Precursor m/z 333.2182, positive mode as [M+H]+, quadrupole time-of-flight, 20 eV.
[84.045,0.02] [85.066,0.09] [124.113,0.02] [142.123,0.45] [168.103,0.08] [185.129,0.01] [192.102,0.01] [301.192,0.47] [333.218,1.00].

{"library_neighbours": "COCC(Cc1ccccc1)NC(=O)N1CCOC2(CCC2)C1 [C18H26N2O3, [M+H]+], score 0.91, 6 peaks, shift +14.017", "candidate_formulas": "C16H29FN2O4 (-0.6 ppm), C18H33ClO3 (-2.7 ppm), C19H28N2O3 (+2.8 ppm), C13H29N6O2P (+5.9 ppm), C12H25FN8O2 (+7.4 ppm); 18 CHNOPSFCl formulas within 10 ppm", "formula": "C19H28N2O3", "fragments": "301.192 C18H25N2O2+; 168.103 C9H14NO2+; 142.123 C8H16NO+; 85.066 C5H9O+", "groups": "methoxy; urea; benzene ring; morpholine", "smiles": "C(=O)(NC(COC)Cc1ccccc1)N1CC(C)OC2(CCC2)C1"}
